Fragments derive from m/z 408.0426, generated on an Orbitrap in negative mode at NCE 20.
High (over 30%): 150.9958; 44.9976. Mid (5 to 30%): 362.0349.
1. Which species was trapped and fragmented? [M+HCOO]-
2. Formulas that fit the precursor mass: C16H14ClN3O3S (-0.1 ppm), C12H4F3N9O2 (+1.1 ppm), C11H11F2N5O5S (-1.4 ppm); 69 CHNOPSFCl formulas within 5 ppm
3. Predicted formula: C16H14ClN3O3S
4. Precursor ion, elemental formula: C17H15ClN3O5S-
5. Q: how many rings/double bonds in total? 11
6. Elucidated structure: COc1cc(Cl)ccc1C(=O)NCCn1cnc2ccsc2c1=O
